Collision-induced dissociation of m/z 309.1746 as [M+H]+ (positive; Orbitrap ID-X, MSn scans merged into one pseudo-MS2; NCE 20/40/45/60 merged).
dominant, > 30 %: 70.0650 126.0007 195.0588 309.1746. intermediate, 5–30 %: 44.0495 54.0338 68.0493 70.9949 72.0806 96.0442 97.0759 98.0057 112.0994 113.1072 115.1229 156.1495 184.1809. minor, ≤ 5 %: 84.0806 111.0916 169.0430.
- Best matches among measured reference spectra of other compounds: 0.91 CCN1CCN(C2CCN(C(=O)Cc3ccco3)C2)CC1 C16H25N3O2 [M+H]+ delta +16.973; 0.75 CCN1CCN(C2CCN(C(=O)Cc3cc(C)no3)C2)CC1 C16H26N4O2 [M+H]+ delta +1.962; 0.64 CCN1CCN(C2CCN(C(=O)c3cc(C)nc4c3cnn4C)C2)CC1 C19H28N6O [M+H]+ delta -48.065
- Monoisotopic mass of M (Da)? 308.1671
- Best-fit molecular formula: C15H24N4OS
- Which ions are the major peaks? 195.0588 C9H11N2OS+; 126.0007 C5H4NOS+; 115.1229 C6H15N2+; 96.0442 C5H6NO+; 70.0650 C4H8N+
- Molecule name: 1-[3-(4-ethylpiperazin-1-yl)pyrrolidin-1-yl]-2-(1,3-thiazol-5-yl)ethan-1-one
- Translate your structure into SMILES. CCN1CCN(C2CCN(C(=O)Cc3cncs3)C2)CC1
